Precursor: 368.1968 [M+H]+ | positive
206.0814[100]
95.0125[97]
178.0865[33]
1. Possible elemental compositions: C21H25N3O3 (-0.2 ppm), C13H26F5N3O3 (+0.2 ppm), C11H23F2N9O3 (+0.9 ppm), C9H25F4N9S (+1.5 ppm), C15H31Cl2N5O (-2.8 ppm); 23 CHNOPSFCl formulas within 5 ppm
2. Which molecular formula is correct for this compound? C21H25N3O3
3. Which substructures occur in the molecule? amide, aniline nitrogen, benzene ring, piperidine, furan
4. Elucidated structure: C1CN(C(=O)C2CCCCN2C(=O)c2ccco2)Cc2ccccc2N1C
5. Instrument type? Orbitrap ID-X
6. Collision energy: merged NCE 15/20/60
